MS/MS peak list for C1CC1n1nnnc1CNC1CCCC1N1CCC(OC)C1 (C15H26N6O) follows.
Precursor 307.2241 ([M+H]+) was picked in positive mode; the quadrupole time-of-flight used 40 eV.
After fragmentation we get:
  (96.0817,143) <C6H10N+>
  (98.0972,484) <C6H12N+>
  (108.0816,205) <C7H10N+>
  (114.0919,111) <C6H12NO+>
  (134.0970,98) <C9H12N+>
  (136.1126,386) <C9H14N+>
  (140.1077,370) <C8H14NO+>
  (168.1391,999) <C10H18NO+>
CCS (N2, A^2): 171.2
